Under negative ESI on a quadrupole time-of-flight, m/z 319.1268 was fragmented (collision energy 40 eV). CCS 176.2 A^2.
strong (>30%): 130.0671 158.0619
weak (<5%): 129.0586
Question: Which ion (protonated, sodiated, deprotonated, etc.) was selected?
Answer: [M-H]-
Question: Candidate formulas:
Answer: C17H18F2N2O2 (+1.4 ppm), C20H20N2S (-2.0 ppm), C12H16F4N6 (-9.9 ppm); 47 CHNOPSFCl formulas within 10 ppm
Question: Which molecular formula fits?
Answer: C17H18F2N2O2
Question: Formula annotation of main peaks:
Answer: 130.0671 C6H9FNO-; 129.0586 C9H7N-
Question: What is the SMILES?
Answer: Cc1c(C(=O)NCC2C(C)(C)C2(F)F)c2ccccc2[nH]c1=O
Question: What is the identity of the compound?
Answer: N-[(2,2-difluoro-3,3-dimethylcyclopropyl)methyl]-3-methyl-2-oxo-1,2-dihydroquinoline-4-carboxamide
